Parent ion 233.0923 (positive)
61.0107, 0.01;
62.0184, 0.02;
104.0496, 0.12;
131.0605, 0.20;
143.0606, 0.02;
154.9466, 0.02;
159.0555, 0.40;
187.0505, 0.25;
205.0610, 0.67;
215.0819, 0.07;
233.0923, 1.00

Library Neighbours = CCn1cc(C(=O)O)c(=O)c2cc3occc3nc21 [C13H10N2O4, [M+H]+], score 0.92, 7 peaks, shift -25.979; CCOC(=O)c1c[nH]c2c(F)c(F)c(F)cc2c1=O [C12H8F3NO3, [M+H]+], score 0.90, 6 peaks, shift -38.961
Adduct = [M+H]+
Formula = C12H12N2O3
Neutral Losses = C2H4 (ethylene) to 205.0610
Rdbe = 8
Class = Diazanaphthalenes / Naphthyridines
Np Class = Alkaloids > Nicotinic acid alkaloids
Name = nalidixic acid
Smiles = CCn1cc(C(=O)O)c(=O)c2ccc(C)nc21
Reported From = Phaseolus vulgaris
Instrument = Orbitrap ID-X
Collision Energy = merged NCE 20/45/60
